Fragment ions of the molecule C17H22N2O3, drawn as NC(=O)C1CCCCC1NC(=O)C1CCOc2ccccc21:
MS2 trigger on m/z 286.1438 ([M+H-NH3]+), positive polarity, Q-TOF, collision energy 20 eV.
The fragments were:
# Mass I(rel)
1 109.065 100
2 286.145 75
3 126.092 33
4 81.070 13
5 133.066 9
6 178.087 7
7 79.057 3
Ion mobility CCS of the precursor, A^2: 166.4
